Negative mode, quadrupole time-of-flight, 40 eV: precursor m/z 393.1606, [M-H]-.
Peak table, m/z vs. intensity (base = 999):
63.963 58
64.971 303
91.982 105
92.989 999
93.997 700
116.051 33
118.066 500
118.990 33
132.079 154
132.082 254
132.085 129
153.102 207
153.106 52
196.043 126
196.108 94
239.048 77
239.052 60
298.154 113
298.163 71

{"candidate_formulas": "C18H26N4O4S (+1.0 ppm), C13H21F3N8O3 (-2.5 ppm), C18H31FO4S2 (+7.9 ppm), C15H27ClF4N2O3 (+8.2 ppm), C21H22N4O4 (+9.6 ppm); 110 CHNOPSFCl formulas within 10 ppm", "formula": "C18H26N4O4S", "smiles": "c1(CS(=O)(=O)NC)ccc(CNC(=O)N2CCCC3C(=O)N(C)CC32)cc1"}
